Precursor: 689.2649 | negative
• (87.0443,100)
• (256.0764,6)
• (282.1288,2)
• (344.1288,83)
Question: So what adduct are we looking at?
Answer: [2M-H]-
Question: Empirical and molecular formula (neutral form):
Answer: C14H23N3O5S
Question: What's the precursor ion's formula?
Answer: C28H45N6O10S2-
Question: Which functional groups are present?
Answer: carboxylic acid, alcohol, sulfonamide, piperidine, imidazole
Question: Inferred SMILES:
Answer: Cc1nc(S(=O)(=O)N2CCC(O)(C(C)(C)C(=O)O)CC2)cn1C
Question: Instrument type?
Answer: Bruker timsTOF Pro 2
Question: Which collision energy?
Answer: 60 eV
Question: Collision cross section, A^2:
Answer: 243.1
